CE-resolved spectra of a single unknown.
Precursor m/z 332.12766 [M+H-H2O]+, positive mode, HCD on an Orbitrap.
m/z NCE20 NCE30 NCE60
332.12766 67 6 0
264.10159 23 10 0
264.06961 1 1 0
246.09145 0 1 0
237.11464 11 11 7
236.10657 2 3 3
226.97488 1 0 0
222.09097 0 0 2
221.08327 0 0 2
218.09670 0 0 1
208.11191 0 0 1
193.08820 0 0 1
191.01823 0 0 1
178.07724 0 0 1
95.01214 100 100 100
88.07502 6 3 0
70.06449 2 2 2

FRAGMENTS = 264.10159 C17H14NO2+, 237.11464 C16H15NO+, 95.01214 C5H3O2+
FORMULA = C21H19NO4
SMILES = Cc1ccc(C(=O)C(C)Oc2cccc(NC(=O)c3ccco3)c2)cc1
